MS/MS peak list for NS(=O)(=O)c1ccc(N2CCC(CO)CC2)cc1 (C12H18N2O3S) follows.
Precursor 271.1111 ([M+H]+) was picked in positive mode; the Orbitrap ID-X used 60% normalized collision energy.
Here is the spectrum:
# big peaks
105.057,183.022,185.038,190.123
# mid-size peaks
41.038,55.054,69.070,79.054,104.049,106.065,118.065,119.073,122.060,130.065,132.081,144.081,172.112,184.018,199.054,223.054
